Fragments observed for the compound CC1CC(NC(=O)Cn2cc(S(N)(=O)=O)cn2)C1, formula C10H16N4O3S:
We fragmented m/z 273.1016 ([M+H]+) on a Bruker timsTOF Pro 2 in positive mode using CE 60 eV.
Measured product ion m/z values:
strong (>30%): 160.018 130.991 81.046 83.038
medium (5-30%): 80.038 160.034 93.047 79.981 96.057 95.062 80.051 79.030
weak (<5%): 94.040 142.990 120.057 112.051 82.068 107.047 105.090 127.113
